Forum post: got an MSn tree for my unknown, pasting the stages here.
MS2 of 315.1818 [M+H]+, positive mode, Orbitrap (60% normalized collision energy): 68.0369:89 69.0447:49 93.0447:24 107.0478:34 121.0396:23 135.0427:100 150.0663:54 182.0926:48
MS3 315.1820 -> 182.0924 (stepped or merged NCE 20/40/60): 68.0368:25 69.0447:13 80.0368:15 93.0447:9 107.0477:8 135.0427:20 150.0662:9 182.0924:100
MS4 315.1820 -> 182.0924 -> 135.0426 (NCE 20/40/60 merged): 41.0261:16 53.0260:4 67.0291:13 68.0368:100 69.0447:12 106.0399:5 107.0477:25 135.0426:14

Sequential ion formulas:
C17H23N4O2+ -(C9H11N)-> C8H12N3O2+ -(C2H7O)-> C6H5N3O+
{"formula": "C17H22N4O2", "smiles": "COCc1nc(OC)cc(N2CC(C)(C)C2c2cccnc2)n1"}
